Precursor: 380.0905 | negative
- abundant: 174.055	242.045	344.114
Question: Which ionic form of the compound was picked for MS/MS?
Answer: [M+Cl]-
Question: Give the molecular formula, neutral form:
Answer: C18H19NO6
Question: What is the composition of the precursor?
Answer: C18H19ClNO6-
Question: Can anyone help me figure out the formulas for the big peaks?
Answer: 344.114 C18H18NO6-; 242.045 C13H8NO4-
Question: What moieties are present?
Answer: ester, ketone, alcohol, benzene ring
Question: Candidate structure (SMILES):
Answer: CC1=C(C(=O)OCC2CCCO2)C2(O)C(=O)c3ccccc3C2(O)N1
Question: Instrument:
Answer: Orbitrap ID-X
Question: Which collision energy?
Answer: NCE 20%
